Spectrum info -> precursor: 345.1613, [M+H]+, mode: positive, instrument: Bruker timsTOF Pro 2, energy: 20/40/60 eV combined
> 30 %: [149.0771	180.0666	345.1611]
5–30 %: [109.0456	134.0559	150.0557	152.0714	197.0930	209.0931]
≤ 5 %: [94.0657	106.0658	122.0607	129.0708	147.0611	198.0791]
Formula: C19H21FN2O3
Smiles: O=C(c1coc(C2CCOCC2)n1)N1CCCC1c1cccc(F)c1
